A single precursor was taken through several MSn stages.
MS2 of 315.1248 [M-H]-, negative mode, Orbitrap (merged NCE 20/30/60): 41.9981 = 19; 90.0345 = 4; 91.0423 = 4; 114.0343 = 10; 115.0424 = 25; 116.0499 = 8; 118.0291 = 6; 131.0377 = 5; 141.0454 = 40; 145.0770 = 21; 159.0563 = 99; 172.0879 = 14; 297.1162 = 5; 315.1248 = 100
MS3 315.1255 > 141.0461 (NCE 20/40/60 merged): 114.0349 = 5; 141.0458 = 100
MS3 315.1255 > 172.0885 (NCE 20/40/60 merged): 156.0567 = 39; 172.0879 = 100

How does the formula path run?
C19H15N4O- -(C10H10N2O)-> C9H5N2-
C19H15N4O- -(C9H5NO)-> C10H10N3-
Q: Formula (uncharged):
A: C19H16N4O
Q: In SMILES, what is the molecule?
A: Cn1cc(C=NNC(=O)c2cccc3cc[nH]c23)c2ccccc21
